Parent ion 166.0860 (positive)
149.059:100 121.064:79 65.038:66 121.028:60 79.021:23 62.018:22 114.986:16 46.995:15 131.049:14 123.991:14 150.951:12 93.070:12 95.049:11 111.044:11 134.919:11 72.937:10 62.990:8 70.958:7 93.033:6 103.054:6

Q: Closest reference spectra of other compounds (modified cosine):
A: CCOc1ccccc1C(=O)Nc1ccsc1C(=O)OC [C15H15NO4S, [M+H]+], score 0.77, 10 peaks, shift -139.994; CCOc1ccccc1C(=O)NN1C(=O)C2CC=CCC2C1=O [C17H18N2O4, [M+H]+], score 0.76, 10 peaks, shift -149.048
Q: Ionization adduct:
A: [M+H]+
Q: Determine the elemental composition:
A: C9H11NO2
Q: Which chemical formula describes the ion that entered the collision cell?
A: C9H12NO2+
Q: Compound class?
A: Benzenoids > Benzene and substituted derivatives > Benzoic acids and derivatives
Q: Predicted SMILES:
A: CCOc1ccccc1C(N)=O
Q: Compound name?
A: 2-ETHOXYBENZAMIDE
Q: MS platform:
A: Orbitrap ID-X
Q: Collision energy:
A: stepped or merged NCE 20/30/60
